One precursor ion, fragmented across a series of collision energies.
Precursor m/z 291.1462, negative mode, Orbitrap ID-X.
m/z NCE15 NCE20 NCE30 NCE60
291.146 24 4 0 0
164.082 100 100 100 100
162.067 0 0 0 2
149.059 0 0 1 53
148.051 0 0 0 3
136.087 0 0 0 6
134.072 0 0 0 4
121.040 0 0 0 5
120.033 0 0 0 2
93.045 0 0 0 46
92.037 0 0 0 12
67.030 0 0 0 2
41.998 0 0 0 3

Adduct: [M-H]-
Fragments: 149.059 C7H7N3O-; 93.045 C5H5N2-; 92.037 C5H4N2-
Formula: C14H20N4O3
Smiles: CN(C)C(=O)c1cc(NC(=O)NC2(C)CCOC2)ccn1
Name: N,N-dimethyl-4-{[(3-methyloxolan-3-yl)carbamoyl]amino}pyridine-2-carboxamide
